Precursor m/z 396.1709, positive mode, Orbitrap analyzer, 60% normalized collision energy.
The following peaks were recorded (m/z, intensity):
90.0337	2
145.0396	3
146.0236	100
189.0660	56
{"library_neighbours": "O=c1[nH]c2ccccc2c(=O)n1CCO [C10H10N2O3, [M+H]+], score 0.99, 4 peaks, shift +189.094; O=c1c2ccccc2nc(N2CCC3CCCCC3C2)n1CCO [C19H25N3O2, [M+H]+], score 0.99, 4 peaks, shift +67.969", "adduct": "[M+H]+", "candidate_formulas": "C13H28ClF2N3O6 (+0.4 ppm), C12H28F2N3O7P (+0.8 ppm), C22H22FN3O3 (-2.3 ppm); 51 CHNOPSFCl formulas within 5 ppm", "formula": "C22H22FN3O3", "fragments": "189.0660 C10H9N2O2+; 146.0236 C8H4NO2+", "groups": "ketone, tertiary amine, benzene ring, piperidine, pyrimidine, aryl fluoride", "smiles": "O=c1[nH]c2ccccc2c(=O)n1CCN1CCC(C(=O)c2ccc(F)cc2)CC1", "name": "Ketanserin"}
